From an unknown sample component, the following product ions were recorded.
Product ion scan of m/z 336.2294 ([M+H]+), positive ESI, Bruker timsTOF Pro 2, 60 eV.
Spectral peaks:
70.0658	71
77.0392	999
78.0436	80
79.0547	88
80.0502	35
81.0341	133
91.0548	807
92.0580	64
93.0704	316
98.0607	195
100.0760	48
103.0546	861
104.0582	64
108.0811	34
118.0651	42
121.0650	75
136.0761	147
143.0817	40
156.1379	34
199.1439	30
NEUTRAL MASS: 335.2209
FRAGMENTS: 136.0761 C8H10NO+; 103.0546 C8H7+; 98.0607 C5H8NO+; 93.0704 C7H9+; 91.0548 C7H7+; 81.0341 C5H5O+; 79.0547 C6H7+; 77.0392 C6H5+
FORMULA: C18H29N3O3
GROUPS: tertiary amine; urea; morpholine; pyrrolidine; furan
NAME: 2-(furan-2-yl)-N-{[4-(2-methylpropyl)morpholin-2-yl]methyl}pyrrolidine-1-carboxamide
SMILES: O1CCN(CC(C)C)CC1CNC(=O)N1CCCC1c1ccco1
